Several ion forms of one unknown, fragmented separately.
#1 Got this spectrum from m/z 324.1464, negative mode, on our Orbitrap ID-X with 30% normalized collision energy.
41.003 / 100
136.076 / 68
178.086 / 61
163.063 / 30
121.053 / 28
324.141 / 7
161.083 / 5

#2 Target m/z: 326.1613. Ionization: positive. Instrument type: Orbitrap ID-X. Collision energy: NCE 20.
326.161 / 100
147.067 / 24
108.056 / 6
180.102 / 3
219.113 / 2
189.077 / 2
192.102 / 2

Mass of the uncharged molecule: 325.1537 from 324.1464 as [M-H]-; 325.1540 from 326.1613 as [M+H]+.
1. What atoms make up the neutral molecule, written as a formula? C17H19N5O2
2. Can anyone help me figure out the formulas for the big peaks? from the [M+H]+ precursor, 180.102 C10H14NO2+, 147.067 C7H7N4+
3. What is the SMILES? COc1ccc(NC(=O)CCNc2cnc3cnccn23)c(C)c1
4. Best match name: 3-({IMIDAZO[1,2-A]PYRAZIN-3-YL}AMINO)-N-(4-METHOXY-2-METHYLPHENYL)PROPANAMIDE
